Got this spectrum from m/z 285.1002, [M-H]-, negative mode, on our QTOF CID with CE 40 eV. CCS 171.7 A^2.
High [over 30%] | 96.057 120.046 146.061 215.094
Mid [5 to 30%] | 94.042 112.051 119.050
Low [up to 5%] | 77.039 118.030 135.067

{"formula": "C14H14N4O3", "groups": "carboxylic acid, amide, benzene ring", "smiles": "C1CN(C(=O)c2cccc(C(=O)O)c2)Cc2nnc(C)n21"}
